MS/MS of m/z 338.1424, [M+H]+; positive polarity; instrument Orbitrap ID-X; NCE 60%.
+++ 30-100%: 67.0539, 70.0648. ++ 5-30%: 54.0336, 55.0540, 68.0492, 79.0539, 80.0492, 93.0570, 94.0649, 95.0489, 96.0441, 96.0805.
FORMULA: C15H17F2N5O2
SMILES: COCc1cn(C2CCN(C(=O)Nc3c(F)cccc3F)C2)nn1
